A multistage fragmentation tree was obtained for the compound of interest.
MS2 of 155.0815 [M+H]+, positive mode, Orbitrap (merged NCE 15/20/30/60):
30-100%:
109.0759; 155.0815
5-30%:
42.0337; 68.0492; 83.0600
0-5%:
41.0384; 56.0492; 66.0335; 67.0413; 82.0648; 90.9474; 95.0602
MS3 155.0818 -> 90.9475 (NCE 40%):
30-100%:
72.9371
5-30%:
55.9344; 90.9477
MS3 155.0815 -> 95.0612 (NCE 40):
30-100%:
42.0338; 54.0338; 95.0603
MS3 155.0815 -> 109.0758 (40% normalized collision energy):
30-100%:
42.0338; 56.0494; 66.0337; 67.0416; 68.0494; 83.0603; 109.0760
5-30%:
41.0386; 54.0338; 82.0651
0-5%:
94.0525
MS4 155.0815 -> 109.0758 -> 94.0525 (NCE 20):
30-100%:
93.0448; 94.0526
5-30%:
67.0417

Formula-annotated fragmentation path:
C7H11N2O2+ -(C2H4O2)-> C5H7N2+
C7H11N2O2+ -(CH2O2)-> C6H9N2+ -(CH3)-> C5H6N2+
Which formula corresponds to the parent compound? C7H10N2O2. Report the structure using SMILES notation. Cc1ccnn1C(C)C(=O)O.
